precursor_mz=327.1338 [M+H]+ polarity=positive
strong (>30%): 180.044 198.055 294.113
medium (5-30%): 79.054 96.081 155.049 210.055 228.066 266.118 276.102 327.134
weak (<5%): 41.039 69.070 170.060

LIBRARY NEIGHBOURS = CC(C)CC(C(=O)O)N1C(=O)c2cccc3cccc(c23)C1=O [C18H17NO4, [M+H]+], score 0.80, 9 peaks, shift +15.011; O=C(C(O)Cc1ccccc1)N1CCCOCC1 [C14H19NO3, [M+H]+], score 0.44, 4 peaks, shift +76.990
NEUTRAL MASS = 326.1267
FORMULA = C18H18N2O4
CLASS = Isoquinolines and derivatives / Isoquinolones and derivatives
SMILES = O=C(CCCCCN1C(=O)c2cccc3cccc(c23)C1=O)NO
NAME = scriptaid
INSTRUMENT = Orbitrap ID-X
COLLISION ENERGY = merged NCE 15/20/60
